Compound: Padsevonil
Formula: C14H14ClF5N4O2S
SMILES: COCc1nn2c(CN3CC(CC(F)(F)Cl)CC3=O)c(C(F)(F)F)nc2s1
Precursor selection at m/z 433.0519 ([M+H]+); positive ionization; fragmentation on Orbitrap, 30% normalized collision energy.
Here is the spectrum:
strong (>30%): 196.0336 250.0257
medium (5-30%): 168.0387 232.0353
weak (<5%): 433.0516
